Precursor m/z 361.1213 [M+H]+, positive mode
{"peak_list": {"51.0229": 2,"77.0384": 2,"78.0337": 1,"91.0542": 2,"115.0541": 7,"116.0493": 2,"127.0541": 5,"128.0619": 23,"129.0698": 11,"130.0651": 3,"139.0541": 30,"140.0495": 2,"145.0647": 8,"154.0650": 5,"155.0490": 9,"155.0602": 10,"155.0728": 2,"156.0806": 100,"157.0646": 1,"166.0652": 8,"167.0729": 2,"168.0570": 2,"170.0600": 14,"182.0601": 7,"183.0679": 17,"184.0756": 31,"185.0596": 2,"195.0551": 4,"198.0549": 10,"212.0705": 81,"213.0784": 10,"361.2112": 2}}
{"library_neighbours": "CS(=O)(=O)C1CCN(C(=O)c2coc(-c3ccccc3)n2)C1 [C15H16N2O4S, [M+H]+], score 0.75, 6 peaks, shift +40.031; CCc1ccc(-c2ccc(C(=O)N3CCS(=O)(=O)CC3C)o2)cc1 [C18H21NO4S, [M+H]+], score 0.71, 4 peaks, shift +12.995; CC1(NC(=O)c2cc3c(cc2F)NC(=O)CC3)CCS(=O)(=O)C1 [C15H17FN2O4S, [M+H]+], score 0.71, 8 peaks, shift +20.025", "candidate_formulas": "C18H20N2O4S (-1.0 ppm), C13H27Cl2N2O3P (+1.1 ppm), C11H14F6N6O (+1.9 ppm), C20H21ClO4 (+3.3 ppm); 56 CHNOPSFCl formulas within 5 ppm", "formula": "C18H20N2O4S", "fragments": "212.0705 C13H10NO2+, 184.0756 C12H10NO+, 170.0600 C11H8NO+, 156.0806 C11H10N+, 139.0541 C11H7+", "diagnostic_ions": "77.0384 = phenyl", "smiles": "COc1cc2c(cc1NS(=O)(=O)N1CCCCC1)oc1ccccc12", "instrument": "Orbitrap ID-X, MSn scans merged into one pseudo-MS2", "collision_energy": "stepped or merged NCE 15/20/40/60"}
